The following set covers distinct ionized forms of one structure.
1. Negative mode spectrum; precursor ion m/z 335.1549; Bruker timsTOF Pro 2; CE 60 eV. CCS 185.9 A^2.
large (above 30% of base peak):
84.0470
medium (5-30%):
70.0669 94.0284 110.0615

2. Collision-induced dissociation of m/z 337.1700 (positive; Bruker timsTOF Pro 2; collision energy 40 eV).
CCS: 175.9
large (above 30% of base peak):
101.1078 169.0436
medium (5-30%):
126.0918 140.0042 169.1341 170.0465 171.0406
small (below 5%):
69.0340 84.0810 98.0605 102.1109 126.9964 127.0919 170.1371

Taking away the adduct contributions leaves 336.1622 from 335.1549 as [M-H]-; 336.1627 from 337.1700 as [M+H]+.
FORMULA	C16H24N4O2S
FRAGMENTS	from the [M+H]+ precursor, 169.1341 C9H17N2O+, 169.0436 C7H9N2OS+, 140.0042 C5H4N2OS+, 126.0918 C7H12NO+, 101.1078 C5H13N2+
SMILES	c1sc(NC(=O)N2CCCN(C(=O)C3CC3)CC2)nc1CCC
NAME	4-cyclopropanecarbonyl-N-(4-propyl-1,3-thiazol-2-yl)-1,4-diazepane-1-carboxamide
